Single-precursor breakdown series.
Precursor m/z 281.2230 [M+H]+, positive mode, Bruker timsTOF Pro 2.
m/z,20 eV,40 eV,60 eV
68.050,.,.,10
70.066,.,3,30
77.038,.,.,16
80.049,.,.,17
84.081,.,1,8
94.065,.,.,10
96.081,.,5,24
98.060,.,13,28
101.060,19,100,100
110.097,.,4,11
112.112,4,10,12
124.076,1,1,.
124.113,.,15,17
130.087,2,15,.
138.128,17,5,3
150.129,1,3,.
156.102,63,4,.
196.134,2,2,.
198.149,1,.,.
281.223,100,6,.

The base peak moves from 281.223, C16H29N2O2+, at the lowest energy to 101.060, C5H9O2+, at the highest.
1. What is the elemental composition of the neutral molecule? C16H28N2O2
2. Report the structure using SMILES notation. COC(=O)CCCN1CCC2C(CCCN2C2CC2)C1
